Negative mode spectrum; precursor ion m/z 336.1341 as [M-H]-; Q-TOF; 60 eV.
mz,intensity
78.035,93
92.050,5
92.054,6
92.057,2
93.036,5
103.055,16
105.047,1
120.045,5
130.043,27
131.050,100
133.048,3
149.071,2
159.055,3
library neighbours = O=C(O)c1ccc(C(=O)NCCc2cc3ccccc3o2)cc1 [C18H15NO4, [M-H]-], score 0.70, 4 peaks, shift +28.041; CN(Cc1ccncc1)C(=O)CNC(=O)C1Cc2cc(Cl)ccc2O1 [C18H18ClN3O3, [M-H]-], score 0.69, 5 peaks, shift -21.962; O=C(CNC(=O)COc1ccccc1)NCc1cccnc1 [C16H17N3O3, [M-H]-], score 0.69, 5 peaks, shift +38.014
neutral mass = 337.1426
candidate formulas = C14H19F4N3O2 (+0.1 ppm), C19H19N3O3 (-3.8 ppm), C7H16F5N9O (+4.7 ppm); 47 CHNOPSFCl formulas within 10 ppm
formula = C19H19N3O3
smiles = O=C(CCNC(=O)C1=Cc2ccccc2OC1)NCc1ccncc1
